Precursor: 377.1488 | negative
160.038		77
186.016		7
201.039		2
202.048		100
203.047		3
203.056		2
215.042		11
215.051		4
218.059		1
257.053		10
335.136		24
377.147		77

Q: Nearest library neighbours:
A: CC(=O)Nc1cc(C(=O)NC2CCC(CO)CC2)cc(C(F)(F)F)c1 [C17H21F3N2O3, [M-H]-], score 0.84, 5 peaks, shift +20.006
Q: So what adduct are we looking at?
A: [M-H]-
Q: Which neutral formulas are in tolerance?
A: C12H24Cl2N10 (-0.4 ppm), C20H21F3N2O2 (+1.5 ppm), C13H27FO11 (+6.2 ppm), C18H23FN4O2S (+9.3 ppm); 101 CHNOPSFCl formulas within 10 ppm
Q: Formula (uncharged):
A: C20H21F3N2O2
Q: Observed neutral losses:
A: C2H2O (ketene) to 335.136
Q: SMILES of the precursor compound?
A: c1ccccc1C(C)(C)CNC(=O)c1cc(NC(C)=O)cc(C(F)(F)F)c1
Q: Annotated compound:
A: 3-acetamido-N-(2-methyl-2-phenylpropyl)-5-(trifluoromethyl)benzamide
Q: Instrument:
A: Bruker timsTOF Pro 2
Q: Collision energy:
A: 40 eV
Q: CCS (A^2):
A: 189.3
